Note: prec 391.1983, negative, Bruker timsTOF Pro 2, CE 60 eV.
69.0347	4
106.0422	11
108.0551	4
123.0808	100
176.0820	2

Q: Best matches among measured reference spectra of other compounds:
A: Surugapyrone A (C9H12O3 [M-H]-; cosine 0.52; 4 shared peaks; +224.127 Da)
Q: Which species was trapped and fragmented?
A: [M+HCOO]-
Q: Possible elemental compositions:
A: C18H26N4O3 (-1.1 ppm), C19H24F2N4 (+9.2 ppm), C15H29F3O5 (+9.8 ppm); 29 CHNOPSFCl formulas within 10 ppm
Q: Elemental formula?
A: C18H26N4O3
Q: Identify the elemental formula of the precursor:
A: C19H27N4O5-
Q: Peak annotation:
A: 123.0808 C8H11O-; 108.0551 C5H6N3-; 106.0422 C5H4N3-; 69.0347 C4H5O-
Q: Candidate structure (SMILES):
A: CCc1cc(C(=O)NCC2CC(c3nncn3C)CC2O)oc1CC
